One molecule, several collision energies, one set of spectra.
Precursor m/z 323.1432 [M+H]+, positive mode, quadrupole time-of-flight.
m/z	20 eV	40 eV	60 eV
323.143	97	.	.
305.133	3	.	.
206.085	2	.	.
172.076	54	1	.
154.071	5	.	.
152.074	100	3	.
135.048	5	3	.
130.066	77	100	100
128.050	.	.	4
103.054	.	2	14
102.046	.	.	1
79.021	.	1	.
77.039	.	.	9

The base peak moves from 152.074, C5H14NO2S+, at the lowest energy to 130.066, C9H8N+, at the highest.
fragments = 172.076 C11H10NO+; 152.074 C5H14NO2S+; 130.066 C9H8N+
formula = C16H22N2O3S
name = N-[1-(ethanesulfonyl)propan-2-yl]-3-(1H-indol-1-yl)propanamide
smiles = CCS(=O)(=O)CC(C)NC(=O)CCn1ccc2ccccc21
